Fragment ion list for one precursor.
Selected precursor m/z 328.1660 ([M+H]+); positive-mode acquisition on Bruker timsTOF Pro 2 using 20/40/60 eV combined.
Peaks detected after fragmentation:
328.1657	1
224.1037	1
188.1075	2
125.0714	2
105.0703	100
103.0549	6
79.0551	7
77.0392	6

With [M+H]+ as the ion type, we get M = 328.1660 - 1.0073 = 327.1587.
Candidates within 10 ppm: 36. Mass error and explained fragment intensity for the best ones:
C18H21N3O3 +1.3 ppm, 100%
C16H18FN7 -6.3 ppm, 100%
C14H17N9O +9.5 ppm, 100%
Coverage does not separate C18H21N3O3 from C16H18FN7; the formula is C18H21N3O3 (+1.3 ppm, RDBE 10).
The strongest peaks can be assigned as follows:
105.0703 C8H9+, loss of C10H13N3O3
103.0549 C8H7+, loss of C10H15N3O3
79.0551 C6H7+, loss of C12H15N3O3
77.0392 C6H5+, loss of C12H17N3O3; phenyl
The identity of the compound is Cc1ccc(CN2C(=O)CCC2C(=O)NCc2cc(C)on2)cc1, formula C18H21N3O3.
